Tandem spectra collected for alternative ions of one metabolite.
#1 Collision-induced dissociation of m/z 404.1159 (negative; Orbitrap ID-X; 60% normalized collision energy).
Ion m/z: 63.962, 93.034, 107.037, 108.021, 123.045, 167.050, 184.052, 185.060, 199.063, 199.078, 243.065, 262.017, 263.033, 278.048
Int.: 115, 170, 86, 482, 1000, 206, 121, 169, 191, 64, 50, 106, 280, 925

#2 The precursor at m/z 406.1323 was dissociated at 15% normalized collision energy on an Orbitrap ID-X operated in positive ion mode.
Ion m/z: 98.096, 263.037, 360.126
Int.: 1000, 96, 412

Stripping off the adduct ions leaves 405.1232 from 404.1159 as [M-H]-, 405.1250 from 406.1323 as [M+H]+.
1. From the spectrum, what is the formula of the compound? C20H23NO6S
2. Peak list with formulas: from the [M-H]- precursor, 278.048 C13H12NO4S-; 167.050 C12H7O-; 123.045 C7H7O2-; 108.021 C6H4O2-; 93.034 C6H5O-
3. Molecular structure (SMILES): COc1ccccc1Oc1ccc(S(=O)(=O)NC2(C(=O)O)CCCCC2)cc1
